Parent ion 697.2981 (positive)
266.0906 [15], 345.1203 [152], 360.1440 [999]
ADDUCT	[2M+Na]+
FORMULA	C18H19N5O2
PRECURSOR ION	C36H38N10NaO4+
FRAGMENTS	360.1440 C18H19N5NaO2+
SMILES	COc1ccc(C)cc1-n1ccc(C(=O)N2CC(n3cccn3)C2)n1
INSTRUMENT	Bruker timsTOF Pro 2
COLLISION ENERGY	60 eV
CCS	257.2
